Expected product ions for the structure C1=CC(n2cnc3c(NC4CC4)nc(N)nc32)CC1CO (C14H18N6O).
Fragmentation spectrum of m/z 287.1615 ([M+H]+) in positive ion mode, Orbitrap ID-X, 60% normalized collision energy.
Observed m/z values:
+++ > 30 %: 58.065 [C3H8N+] 79.054 [C6H7+] 134.046 [C5H4N5+] 150.064 [C5H6N6+] 174.077 [C8H8N5+] 191.104 [C8H11N6+]. ++ 5–30 %: 67.054 [C5H7+] 77.038 [C6H5+] 95.049 [C6H7O+] 105.044 107.035 109.050 122.071 137.045 147.066 149.082 163.072 [C6H7N6+] 164.093. + ≤ 5 %: 108.043 175.072 [C7H7N6+].
